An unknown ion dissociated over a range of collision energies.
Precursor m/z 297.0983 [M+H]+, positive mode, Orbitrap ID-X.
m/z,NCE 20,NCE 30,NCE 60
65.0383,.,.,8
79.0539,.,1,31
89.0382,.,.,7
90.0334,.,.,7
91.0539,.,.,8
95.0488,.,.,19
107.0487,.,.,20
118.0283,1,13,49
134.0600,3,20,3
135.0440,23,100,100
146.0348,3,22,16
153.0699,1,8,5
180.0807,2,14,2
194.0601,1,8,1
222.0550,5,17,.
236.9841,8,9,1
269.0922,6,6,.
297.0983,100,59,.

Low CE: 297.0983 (C15H13N4O3+) most intense. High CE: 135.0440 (C8H7O2+) most intense.
fragments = 146.0348 C7H4N3O+, 135.0440 C8H7O2+, 134.0600 C8H8NO+, 107.0487 C7H7O+, 95.0488 C6H7O+, 79.0539 C6H7+
formula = C15H12N4O3
smiles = O=C(O)c1cccc(CNC(=O)c2ccc3n[nH]nc3c2)c1
